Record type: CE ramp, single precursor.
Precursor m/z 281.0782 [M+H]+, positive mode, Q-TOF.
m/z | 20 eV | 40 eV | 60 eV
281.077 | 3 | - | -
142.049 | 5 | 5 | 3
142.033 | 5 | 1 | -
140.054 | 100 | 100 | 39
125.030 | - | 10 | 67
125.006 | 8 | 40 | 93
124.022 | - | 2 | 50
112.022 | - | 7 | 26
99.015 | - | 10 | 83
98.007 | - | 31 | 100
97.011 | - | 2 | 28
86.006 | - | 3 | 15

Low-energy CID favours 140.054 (C7H10NS+), whereas high-energy CID favours 98.007 (C4H4NS+).
Q: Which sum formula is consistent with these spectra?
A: C13H16N2OS2
Q: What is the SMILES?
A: CCC(C)(NC(=O)c1ccc(C)s1)c1nccs1
Q: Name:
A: 5-methyl-N-[2-(1,3-thiazol-2-yl)butan-2-yl]thiophene-2-carboxamide
